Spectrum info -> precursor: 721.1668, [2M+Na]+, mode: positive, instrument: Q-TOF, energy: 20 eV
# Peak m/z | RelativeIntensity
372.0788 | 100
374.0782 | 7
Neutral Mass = 349.0885
Formula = C19H15N3O2S
